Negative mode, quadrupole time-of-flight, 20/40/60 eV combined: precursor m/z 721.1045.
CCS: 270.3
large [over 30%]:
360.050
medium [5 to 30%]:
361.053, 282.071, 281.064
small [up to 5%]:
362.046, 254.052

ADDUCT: [2M-H]-
FORMULA: C16H15N3O3S2
FRAGMENTS: 282.071 C15H12N3OS-
SMILES: Cc1nc2ccc(NC(=O)c3cccc(NS(C)(=O)=O)c3)cc2s1
